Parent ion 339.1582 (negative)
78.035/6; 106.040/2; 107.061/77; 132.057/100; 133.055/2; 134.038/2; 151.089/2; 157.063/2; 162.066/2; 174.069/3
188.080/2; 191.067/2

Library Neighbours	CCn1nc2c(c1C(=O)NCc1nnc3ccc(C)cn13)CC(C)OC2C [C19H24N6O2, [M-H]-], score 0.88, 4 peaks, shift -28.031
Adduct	[M-H]-
Candidate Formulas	C14H29FN2O2S2 (+0.1 ppm), C11H26Cl2N8 (-0.8 ppm), C14H29O7P (+1.1 ppm), C17H20N6O2 (+2.1 ppm), C12H26FN4O4P (-6.2 ppm); 50 CHNOPSFCl formulas within 10 ppm
Formula	C17H20N6O2
Fragments	174.069 C9H8N3O-, 132.057 C7H6N3-, 107.061 C6H7N2-, 78.035 C5H4N-
Groups	amide, pyridine, pyrazole
Smiles	Cc1ccc2nnc(CNC(=O)c3n[nH]c4c3CC(C)OC4C)n2c1
Instrument	Bruker timsTOF Pro 2
Collision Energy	60 eV
Ccs	185.2
